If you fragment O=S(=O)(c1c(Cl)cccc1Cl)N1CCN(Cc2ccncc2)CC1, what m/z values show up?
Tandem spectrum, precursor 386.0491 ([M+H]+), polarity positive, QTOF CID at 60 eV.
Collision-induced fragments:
80.0494:100[C5H6N+] 83.0604:10[C4H7N2+] 92.0492:21[C6H6N+] 93.0573:51[C6H7N+] 97.0760:17[C5H9N2+] 106.0653:10[C7H8N+] 107.0603:14[C6H7N2+] 119.0609:9[C7H7N2+] 120.0682:10[C7H8N2+] 121.0761:12[C7H9N2+] 135.0921:28[C8H11N2+]
